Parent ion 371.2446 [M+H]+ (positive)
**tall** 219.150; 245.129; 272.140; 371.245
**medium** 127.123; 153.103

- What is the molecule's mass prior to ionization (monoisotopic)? 370.2369
- Formula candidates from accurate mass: C21H30N4O2 (+1.2 ppm), C16H33F3N4S (-1.3 ppm), C16H36FN2O4P (-6.3 ppm), C17H26N10 (+8.5 ppm); 36 CHNOPSFCl formulas within 10 ppm
- State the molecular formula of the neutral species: C21H30N4O2
- Calculated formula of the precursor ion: C21H31N4O2+
- What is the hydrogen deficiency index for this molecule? 9
- Annotated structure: CC1CCCCN1C(=O)c1ccc(NC(=O)N2CC3CCNCC3C2)cc1
- Which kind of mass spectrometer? Bruker timsTOF Pro 2
- CE: 20 eV
- CCS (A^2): 188.8
